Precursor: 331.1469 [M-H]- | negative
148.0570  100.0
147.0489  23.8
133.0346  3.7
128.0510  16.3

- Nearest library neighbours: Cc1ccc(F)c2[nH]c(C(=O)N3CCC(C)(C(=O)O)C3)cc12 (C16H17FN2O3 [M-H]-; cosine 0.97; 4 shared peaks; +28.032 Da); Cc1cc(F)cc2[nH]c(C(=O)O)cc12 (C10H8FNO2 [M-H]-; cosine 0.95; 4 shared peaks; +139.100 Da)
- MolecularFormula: C18H21FN2O3
- Fragment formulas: 148.0570 C9H7FN-; 147.0489 C9H6FN-; 128.0510 C9H6N-
- Count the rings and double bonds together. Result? 9
- Deduced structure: Cc1ccc(F)c2[nH]c(C(=O)NC3CCOC34CCOCC4)cc12
- Which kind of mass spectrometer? Bruker timsTOF Pro 2
- Collision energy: 60 eV
- CCS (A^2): 184.4
